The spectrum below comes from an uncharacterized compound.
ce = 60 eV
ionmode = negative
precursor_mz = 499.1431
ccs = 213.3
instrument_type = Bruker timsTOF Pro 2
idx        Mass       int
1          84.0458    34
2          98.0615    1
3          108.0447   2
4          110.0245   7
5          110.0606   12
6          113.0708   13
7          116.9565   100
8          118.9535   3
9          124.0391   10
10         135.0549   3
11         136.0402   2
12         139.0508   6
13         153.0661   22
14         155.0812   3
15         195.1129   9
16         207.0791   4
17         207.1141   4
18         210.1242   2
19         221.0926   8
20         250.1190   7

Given [M+HCOO]-, one obtains M = 499.1431 - 44.9982 = 454.1449 Da.
Taking C20H27ClN4O4S from the 293 candidates at 10 ppm (+1.6 ppm error, RDBE 9).
What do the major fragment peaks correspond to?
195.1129 C10H15N2O2-, loss of C11H13ClN2O4S
153.0661 C7H9N2O2-, loss of C14H19ClN2O4S
124.0391 C6H6NO2-, loss of C15H22ClN3O4S
116.9565 C4H2ClS-, loss of C17H26N4O6
113.0708 C5H9N2O-, loss of C16H19ClN2O5S
110.0606 C6H8NO-, loss of C15H20ClN3O5S
84.0458 C4H6NO-, loss of C17H22ClN3O5S
Proposed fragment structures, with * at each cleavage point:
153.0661 *NC(=O)CCN1CCCC1=O
116.9565 *c1cc(Cl)cs1
113.0708 *CCC(=O)NCCN*
110.0606 *CCN1CCCC1=O
The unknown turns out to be N-(2-{[1-(4-chlorothiophene-2-carbonyl)piperidin-3-yl]formamido}ethyl)-3-(2-oxopyrrolidin-1-yl)propanamide; its formula is C20H27ClN4O4S and its SMILES is O=C(CCN1CCCC1=O)NCCNC(=O)C1CCCN(C(=O)c2cc(Cl)cs2)C1.
